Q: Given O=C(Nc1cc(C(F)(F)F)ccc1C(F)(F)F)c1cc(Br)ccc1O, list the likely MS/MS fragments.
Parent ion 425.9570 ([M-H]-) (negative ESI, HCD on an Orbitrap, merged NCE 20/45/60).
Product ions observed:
425.955:100[C15H7BrF6NO2-] 228.025:92[C8H4F6N-] 188.012:11[C8H2F4N-] 78.919:7[Br-] 170.945:5[C6H4BrO-] 195.940:3[C7H3BrNO-]
